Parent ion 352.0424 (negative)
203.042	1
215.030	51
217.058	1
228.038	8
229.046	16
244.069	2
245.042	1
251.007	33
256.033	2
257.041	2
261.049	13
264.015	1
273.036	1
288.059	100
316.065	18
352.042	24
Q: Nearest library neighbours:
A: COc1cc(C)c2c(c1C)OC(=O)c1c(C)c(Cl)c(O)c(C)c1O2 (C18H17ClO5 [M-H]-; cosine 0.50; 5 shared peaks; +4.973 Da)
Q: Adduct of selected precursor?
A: [M-H]-
Q: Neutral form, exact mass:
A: 353.0491
Q: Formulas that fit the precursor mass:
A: C14H10ClF2N5O2 (+1.6 ppm), C14H12F5NO2S (-3.4 ppm), C12H20NO5PS2 (-6.7 ppm); 122 CHNOPSFCl formulas within 10 ppm
Q: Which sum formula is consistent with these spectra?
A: C14H10ClF2N5O2
Q: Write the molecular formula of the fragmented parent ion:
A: C14H9ClF2N5O2-
Q: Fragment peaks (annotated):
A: 316.065 C14H8F2N5O2-
Q: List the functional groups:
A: ester; methoxy; benzene ring; imidazole; aryl fluoride
Q: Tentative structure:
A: COC(=O)Cn1cc(C=C(Cl)c2nc3cc(F)c(F)cc3[nH]2)nn1
Q: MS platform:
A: Bruker timsTOF Pro 2
Q: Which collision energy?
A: 20 eV
Q: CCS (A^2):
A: 182.9
